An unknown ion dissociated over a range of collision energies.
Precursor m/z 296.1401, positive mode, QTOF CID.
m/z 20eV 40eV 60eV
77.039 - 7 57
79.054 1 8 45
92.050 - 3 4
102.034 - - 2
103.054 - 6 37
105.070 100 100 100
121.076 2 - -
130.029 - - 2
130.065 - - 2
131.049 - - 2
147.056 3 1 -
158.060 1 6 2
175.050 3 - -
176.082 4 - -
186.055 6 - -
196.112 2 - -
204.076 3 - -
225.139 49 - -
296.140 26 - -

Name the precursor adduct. [M+H-NH3]+. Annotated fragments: 225.139 C15H17N2+, 105.070 C8H9+, 103.054 C8H7+, 79.054 C6H7+, 77.039 C6H5+. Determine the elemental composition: C17H20N4O2. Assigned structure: Cc1cccc(CN(CC(=O)NC(N)=O)Cc2ccccn2)c1.
